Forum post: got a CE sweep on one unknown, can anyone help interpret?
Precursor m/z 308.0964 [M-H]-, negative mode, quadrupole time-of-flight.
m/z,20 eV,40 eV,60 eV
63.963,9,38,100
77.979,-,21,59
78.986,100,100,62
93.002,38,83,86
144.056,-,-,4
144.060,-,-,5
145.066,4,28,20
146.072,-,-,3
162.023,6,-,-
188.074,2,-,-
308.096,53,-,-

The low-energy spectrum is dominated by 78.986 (CH3O2S-), the high-energy spectrum by 63.963 (O2S-).
FRAGMENTS	145.066 C10H9O-, 93.002 C2H5O2S-, 78.986 CH3O2S-, 77.979 CH2O2S-, 63.963 O2S-
FORMULA	C15H19NO4S
SMILES	Cc1cc2cc(C(=O)NC(C)CS(C)(=O)=O)oc2cc1C
